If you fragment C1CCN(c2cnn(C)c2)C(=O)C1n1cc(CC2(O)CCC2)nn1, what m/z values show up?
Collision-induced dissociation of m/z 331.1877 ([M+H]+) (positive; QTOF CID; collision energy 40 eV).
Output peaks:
    150.103 100
    178.098 16
    110.072 11
    108.056 8
    136.087 6
    134.097 4
    91.055 4
    148.087 3
    106.065 3
    93.057 2
    160.112 2
    107.073 2
    80.049 2
CCS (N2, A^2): 185.1
